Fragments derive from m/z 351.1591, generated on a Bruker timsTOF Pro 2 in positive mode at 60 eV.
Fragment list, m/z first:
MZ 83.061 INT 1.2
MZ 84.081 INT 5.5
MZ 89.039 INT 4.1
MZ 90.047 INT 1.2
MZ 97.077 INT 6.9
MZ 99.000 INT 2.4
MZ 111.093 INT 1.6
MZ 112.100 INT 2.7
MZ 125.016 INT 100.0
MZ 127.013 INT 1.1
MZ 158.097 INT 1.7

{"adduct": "[M+H]+", "precursor_ion": "C17H24ClN4O2+", "formula": "C17H23ClN4O2", "groups": "methoxy, tertiary amine, benzene ring, piperazine, aryl chloride", "name": "1-[(2-chlorophenyl)methyl]-4-{1-[3-(methoxymethyl)-1,2,4-oxadiazol-5-yl]ethyl}piperazine", "smiles": "COCc1noc(C(C)N2CCN(Cc3ccccc3Cl)CC2)n1"}
